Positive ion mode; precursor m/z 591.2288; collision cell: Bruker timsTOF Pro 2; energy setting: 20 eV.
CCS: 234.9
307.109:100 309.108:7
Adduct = [2M+Na]+
Formula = C13H20N2O3S
